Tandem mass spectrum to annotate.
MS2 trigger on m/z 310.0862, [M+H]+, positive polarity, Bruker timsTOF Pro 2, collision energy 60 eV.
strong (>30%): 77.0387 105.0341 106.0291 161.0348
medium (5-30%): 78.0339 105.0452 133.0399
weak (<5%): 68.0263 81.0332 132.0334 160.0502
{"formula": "C13H15N3O4S", "smiles": "O=C(NCC1CCS(=O)(=O)C1)c1cc(-c2ccco2)[nH]n1", "name": "N-[(1,1-dioxo-1lambda6-thiolan-3-yl)methyl]-5-(furan-2-yl)-1H-pyrazole-3-carboxamide"}
